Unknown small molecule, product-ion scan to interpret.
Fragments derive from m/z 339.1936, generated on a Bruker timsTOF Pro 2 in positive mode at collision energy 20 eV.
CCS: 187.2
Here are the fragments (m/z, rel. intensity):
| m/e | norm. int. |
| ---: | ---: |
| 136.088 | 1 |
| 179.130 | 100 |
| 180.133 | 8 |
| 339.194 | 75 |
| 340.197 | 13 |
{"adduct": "[M+H]+", "precursor_ion": "C18H23N6O+", "fragments": "179.130 C9H15N4+", "formula": "C18H22N6O", "smiles": "Cn1cc(N2CCN(Cc3nc4ccccc4c(=O)n3C)CC2)cn1", "name": "3-methyl-2-{[4-(1-methyl-1H-pyrazol-4-yl)piperazin-1-yl]methyl}-3,4-dihydroquinazolin-4-one"}
